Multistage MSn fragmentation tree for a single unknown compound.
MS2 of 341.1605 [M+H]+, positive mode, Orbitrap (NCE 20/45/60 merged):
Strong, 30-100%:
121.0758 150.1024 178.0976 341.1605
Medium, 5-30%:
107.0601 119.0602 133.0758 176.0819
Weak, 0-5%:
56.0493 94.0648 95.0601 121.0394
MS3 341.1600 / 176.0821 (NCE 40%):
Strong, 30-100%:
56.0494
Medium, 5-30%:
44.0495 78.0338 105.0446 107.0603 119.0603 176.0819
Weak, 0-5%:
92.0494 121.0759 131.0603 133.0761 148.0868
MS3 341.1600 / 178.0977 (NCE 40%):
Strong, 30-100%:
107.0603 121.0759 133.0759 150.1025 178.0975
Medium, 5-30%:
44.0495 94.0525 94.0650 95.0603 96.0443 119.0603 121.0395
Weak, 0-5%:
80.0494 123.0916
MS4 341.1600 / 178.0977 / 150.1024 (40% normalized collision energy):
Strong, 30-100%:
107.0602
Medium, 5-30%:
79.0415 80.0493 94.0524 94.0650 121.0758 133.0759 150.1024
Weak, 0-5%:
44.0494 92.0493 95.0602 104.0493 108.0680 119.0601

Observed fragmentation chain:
C18H21N4O3+, minus C9H11NO2 gives C9H10N3O+
C18H21N4O3+, minus C9H9NO2 gives C9H12N3O+, minus CO gives C8H12N3+
formula: C18H20N4O3
smiles: CCOc1ccc(NC(=O)N2CCN(c3cccnc3)C(=O)C2)cc1
